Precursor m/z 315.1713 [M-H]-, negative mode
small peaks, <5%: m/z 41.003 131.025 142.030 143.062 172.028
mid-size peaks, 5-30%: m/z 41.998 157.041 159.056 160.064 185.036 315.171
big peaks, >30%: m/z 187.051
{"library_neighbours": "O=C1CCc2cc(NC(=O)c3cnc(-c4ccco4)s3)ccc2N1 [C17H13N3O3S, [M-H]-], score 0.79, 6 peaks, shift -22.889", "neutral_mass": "316.1787", "formula": "C18H24N2O3", "fragments": "187.051 C10H7N2O2-, 160.064 C9H8N2O-, 41.998 CNO-", "name": "N-[1-(2-METHOXYETHYL)-2-OXO-1,2,3,4-TETRAHYDROQUINOLIN-6-YL]CYCLOPENTANECARBOXAMIDE", "smiles": "COCCN1C(=O)CCc2cc(NC(=O)C3CCCC3)ccc21", "instrument": "Orbitrap ID-X, MSn scans merged into one pseudo-MS2", "collision_energy": "NCE 20/40/60 merged"}
